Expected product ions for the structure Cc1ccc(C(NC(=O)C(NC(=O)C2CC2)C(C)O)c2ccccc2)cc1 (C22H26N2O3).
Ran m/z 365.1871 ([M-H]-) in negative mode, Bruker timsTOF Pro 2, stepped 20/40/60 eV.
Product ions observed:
peak m/e Height
1 79.041 14
2 84.045 4
3 84.057 3
4 181.101 28
5 319.141 8
6 321.159 100
Collision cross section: 213.2
